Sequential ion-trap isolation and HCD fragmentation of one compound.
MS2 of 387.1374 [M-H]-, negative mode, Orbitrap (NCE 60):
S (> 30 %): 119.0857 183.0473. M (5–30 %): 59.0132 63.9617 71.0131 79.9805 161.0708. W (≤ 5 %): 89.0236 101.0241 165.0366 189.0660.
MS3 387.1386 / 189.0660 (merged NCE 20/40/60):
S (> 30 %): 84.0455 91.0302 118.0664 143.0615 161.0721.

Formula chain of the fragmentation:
C20H23N2O4S-, minus C10H14O2S gives C10H9N2O2-
Q: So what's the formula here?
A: C20H24N2O4S
Q: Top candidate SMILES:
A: COc1ccc(NS(=O)(=O)c2c(C)cc(C)cc2C)cc1N1CCCC1=O
